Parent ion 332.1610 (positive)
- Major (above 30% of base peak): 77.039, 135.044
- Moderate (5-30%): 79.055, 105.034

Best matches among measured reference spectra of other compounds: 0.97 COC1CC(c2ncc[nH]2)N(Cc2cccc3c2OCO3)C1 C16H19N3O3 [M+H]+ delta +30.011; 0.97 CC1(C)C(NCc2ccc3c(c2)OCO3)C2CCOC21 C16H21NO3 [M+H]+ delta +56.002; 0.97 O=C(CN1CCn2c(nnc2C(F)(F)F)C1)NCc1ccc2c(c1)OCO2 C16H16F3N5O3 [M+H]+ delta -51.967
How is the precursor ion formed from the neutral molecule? [M+H]+
What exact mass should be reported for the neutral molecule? 331.1532
Possible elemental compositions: C17H27ClFNS (+0.1 ppm), C9H23ClFN7O3 (+0.7 ppm), C17H21N3O4 (+1.6 ppm), C10H26N3O7P (+8.7 ppm); 43 CHNOPSFCl formulas within 10 ppm
Formula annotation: C17H21N3O4
Any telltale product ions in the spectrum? 135.044 = methylenedioxybenzyl or methoxybenzoyl; 77.039 = phenyl
Q: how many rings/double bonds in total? 9
Write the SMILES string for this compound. CCCc1noc(CCCC(=O)NCc2ccc3c(c2)OCO3)n1
Instrument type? Bruker timsTOF Pro 2
CE: 60 eV
CCS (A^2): 183.7
